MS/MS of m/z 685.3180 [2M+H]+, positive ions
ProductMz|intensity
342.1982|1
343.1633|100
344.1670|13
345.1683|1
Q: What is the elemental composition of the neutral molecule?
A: C17H21F3N2O2
Q: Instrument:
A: Bruker timsTOF Pro 2
Q: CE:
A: 20 eV
Q: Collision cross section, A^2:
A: 256.4
